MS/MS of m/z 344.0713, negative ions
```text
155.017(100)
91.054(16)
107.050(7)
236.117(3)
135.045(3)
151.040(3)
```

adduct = [M-H]-
formula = C16H15N3O4S
fragments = 155.017 C7H7O2S-, 135.045 C8H7O2-, 107.050 C7H7O-, 91.054 C7H7-
smiles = Cc1cc(S(=O)(=O)Nc2ccc3c(C)n[nH]c3c2)ccc1C(=O)O
instrument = Bruker timsTOF Pro 2
collision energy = 40 eV
ccs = 191.6
